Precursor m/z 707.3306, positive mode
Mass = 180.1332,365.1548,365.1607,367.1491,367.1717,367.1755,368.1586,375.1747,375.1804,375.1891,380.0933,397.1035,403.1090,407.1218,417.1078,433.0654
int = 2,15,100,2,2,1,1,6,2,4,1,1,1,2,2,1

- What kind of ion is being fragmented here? [2M+Na]+
- Which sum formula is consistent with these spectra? C18H22N4O3
- Top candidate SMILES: c1ccnn1CC(C)NC(=O)C1COCC(=O)N1Cc1ccccc1
- Which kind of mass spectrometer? Bruker timsTOF Pro 2
- Collision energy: 40 eV
- Collision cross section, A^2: 255.9
